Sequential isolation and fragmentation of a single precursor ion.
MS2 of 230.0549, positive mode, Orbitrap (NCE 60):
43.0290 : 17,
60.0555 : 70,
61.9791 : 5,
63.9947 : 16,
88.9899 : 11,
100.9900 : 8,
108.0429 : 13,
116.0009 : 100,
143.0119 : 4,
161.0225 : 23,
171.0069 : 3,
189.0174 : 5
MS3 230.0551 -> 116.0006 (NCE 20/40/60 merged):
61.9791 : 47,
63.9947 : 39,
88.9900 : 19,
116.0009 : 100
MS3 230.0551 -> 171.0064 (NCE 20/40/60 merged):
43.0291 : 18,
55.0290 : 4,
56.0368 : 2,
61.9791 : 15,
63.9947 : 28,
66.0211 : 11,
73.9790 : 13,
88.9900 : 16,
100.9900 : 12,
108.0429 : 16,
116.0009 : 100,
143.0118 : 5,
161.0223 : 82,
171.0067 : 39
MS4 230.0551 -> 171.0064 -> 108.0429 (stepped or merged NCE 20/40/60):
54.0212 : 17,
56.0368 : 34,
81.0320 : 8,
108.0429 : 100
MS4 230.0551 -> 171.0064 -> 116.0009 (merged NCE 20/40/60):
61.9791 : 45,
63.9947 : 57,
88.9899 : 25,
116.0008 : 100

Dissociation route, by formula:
C6H9ClN7O+ -(CH5N3)-> C5H4ClN4O+ -(CClO)-> C4H4N4+
C6H9ClN7O+ -(CH5N3)-> C5H4ClN4O+ -(C2HNO)-> C3H3ClN3+
{"adduct": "[M+H]+", "formula": "C6H8ClN7O", "name": "Amiloride", "smiles": "c1(C(=O)N=C(N)N)nc(Cl)c(N)nc1N"}
